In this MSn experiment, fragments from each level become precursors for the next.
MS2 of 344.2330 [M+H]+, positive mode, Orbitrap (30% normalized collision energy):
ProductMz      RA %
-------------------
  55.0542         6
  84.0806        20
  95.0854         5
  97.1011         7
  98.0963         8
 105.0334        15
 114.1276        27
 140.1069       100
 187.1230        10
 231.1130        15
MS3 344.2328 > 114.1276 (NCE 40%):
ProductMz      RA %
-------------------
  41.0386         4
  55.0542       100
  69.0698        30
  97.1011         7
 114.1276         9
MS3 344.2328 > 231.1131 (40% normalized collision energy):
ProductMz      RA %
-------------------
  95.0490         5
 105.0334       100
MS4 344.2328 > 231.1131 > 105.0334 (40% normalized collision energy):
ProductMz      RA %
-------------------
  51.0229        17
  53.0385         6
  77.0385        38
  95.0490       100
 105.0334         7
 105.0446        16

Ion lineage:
C20H30N3O2+ -(C13H14N2O2)-> C7H16N+
C20H30N3O2+ -(C7H15N)-> C13H15N2O2+ -(C6H10N2O)-> C7H5O+
{"formula": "C20H29N3O2", "smiles": "CC(C)C1CCCN1C(=O)NC1CCN(C(=O)c2ccccc2)CC1"}
